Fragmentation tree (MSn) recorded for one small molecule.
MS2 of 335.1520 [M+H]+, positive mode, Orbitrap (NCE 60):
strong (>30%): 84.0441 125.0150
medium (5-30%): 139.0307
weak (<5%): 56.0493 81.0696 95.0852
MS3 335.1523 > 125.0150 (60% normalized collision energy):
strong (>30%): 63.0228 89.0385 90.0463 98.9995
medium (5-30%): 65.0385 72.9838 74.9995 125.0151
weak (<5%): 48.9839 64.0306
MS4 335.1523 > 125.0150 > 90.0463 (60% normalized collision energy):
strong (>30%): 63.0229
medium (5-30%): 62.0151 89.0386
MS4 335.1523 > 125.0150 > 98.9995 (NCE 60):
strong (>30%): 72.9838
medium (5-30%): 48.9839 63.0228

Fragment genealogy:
C18H24ClN2O2+ -(C11H18N2O2)-> C7H6Cl+ -(Cl)-> C7H6+
C18H24ClN2O2+ -(C11H18N2O2)-> C7H6Cl+ -(C2H2)-> C5H4Cl+
{"formula": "C18H23ClN2O2", "smiles": "O=C1CCC(C(=O)NCC2(c3ccc(Cl)cc3)CCCCC2)N1"}
